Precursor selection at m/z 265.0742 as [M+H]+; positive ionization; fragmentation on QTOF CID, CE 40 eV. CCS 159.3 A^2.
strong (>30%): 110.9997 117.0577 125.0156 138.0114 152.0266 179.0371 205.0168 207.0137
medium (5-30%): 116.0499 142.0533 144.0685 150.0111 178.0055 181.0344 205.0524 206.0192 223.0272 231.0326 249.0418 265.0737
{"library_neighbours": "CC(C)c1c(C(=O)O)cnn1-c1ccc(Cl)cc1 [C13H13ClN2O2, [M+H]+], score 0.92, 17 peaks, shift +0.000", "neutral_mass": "264.0666", "candidate_formulas": "C13H13ClN2O2 (+1.4 ppm), C11H12N4O2S (-4.4 ppm), C8H14Cl2N6 (+4.6 ppm), C8H13ClF4N2O (+6.3 ppm), C8H15F3O4S (+9.9 ppm); 33 CHNOPSFCl formulas within 10 ppm", "formula": "C13H13ClN2O2", "fragments": "249.0418 C12H10ClN2O2+; 231.0326 C12H8ClN2O+; 205.0524 C11H10ClN2+; 205.0168 C10H6ClN2O+; 179.0371 C9H8ClN2+; 144.0685 C9H8N2+; 125.0156 C7H6Cl+; 110.9997 C6H4Cl+", "smiles": "CC(C)c1c(C(=O)O)cnn1-c1cccc(Cl)c1"}
